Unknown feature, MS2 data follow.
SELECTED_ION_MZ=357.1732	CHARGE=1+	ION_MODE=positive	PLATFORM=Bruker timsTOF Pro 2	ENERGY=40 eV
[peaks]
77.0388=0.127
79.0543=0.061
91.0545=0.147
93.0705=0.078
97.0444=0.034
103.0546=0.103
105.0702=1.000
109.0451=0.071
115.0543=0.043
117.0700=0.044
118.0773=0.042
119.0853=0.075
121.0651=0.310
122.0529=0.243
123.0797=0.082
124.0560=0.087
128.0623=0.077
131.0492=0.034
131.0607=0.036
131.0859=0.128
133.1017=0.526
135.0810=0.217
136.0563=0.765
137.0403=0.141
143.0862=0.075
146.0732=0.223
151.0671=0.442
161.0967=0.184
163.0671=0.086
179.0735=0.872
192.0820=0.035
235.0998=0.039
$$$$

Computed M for [M+H]+: 357.1732 - 1.0073 = 356.1659
Taking C19H21FN4O2 from the 61 candidates at 10 ppm (+3.0 ppm error, RDBE 11).
Observed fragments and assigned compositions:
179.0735 C8H8FN4+, loss of C11H14O2
133.1017 C10H13+, loss of C9H9FN4O2
131.0859 C10H11+, loss of C9H11FN4O2
121.0651 C8H9O+, loss of C11H13FN4O
105.0702 C8H9+, loss of C11H13FN4O2
91.0545 C7H7+, loss of C12H15FN4O2
77.0388 C6H5+, loss of C13H17FN4O2; phenyl
Fragment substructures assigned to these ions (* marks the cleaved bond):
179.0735 *n1nnc(-c2ccc(F)c(C)c2)n1
121.0651 *Oc1c(C)cccc1C
105.0702 *c1c(C)cccc1C
Verdict: 1-(2,6-dimethylphenoxy)-3-[5-(4-fluoro-3-methylphenyl)-2H-1,2,3,4-tetrazol-2-yl]propan-2-ol, formula C19H21FN4O2, SMILES Cc1cc(-c2nnn(CC(O)COc3c(C)cccc3C)n2)ccc1F.
